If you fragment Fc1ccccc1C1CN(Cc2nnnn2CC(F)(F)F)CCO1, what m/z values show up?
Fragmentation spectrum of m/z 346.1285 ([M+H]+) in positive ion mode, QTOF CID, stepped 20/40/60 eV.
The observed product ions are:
{"MZ": [103.0551, 109.0457, 123.0611, 135.0486, 135.0613, 136.0564, 148.0564, 164.0877, 194.0981],
 "i": [5, 13, 4, 2, 3, 6, 2, 22, 100]}
CCS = 173.3
